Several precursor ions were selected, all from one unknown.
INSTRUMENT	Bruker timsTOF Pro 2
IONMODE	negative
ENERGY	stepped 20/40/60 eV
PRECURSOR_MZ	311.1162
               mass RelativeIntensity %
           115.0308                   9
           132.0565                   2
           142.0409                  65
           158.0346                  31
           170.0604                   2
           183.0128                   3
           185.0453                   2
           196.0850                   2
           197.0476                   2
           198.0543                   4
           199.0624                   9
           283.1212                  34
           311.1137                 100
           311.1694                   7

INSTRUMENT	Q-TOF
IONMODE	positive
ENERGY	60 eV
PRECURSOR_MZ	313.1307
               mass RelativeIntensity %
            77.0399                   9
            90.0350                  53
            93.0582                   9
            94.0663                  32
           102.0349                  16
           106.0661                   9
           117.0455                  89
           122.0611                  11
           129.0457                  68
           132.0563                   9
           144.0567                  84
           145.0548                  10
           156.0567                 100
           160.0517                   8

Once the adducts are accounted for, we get 312.1235 from 311.1162 as [M-H]-, 312.1234 from 313.1307 as [M+H]+.
Which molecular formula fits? C16H16N4O3. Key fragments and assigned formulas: from the [M-H]- precursor, 283.1212 C15H15N4O2-; 199.0624 C10H7N4O-; 142.0409 C8H4N3-; 115.0308 C7H3N2-. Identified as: N-(1H-1,3-benzodiazol-4-yl)-2-(oxan-4-yl)-1,3-oxazole-4-carboxamide. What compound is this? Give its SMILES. O=C(Nc1cccc2[nH]cnc12)c1coc(C2CCOCC2)n1.
